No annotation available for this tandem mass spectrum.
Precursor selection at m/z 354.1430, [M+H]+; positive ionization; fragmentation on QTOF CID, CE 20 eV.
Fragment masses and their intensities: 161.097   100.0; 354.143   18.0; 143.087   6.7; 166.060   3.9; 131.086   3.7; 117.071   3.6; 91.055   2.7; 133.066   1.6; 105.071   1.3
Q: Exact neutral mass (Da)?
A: 353.1351
Q: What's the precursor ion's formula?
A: C17H19F3N3O2+
Q: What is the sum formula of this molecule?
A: C17H18F3N3O2
Q: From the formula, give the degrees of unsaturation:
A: 9
Q: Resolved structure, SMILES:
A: O=C(Nc1ccn(CC(F)(F)F)n1)C1(c2ccccc2)CCOCC1
Q: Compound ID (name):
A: 4-phenyl-N-[1-(2,2,2-trifluoroethyl)-1H-pyrazol-3-yl]oxane-4-carboxamide
